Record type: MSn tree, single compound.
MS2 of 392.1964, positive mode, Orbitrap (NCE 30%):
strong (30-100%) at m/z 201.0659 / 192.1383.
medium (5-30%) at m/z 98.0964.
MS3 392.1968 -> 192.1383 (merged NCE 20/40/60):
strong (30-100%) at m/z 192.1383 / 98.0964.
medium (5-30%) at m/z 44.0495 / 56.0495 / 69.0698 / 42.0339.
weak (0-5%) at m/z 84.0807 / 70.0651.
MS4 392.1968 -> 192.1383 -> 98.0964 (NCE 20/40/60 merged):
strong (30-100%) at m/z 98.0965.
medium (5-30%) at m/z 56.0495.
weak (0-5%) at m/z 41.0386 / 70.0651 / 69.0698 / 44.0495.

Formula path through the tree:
C23H26N3O3+ -(C11H8N2O2)-> C12H18NO+ -(C6H6O)-> C6H12N+
Question: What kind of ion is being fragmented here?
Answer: [M+H]+
Question: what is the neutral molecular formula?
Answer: C23H25N3O3
Question: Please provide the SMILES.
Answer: O=C(CCc1nc2ccccc2c(=O)[nH]1)N1CCC(COc2ccccc2)CC1
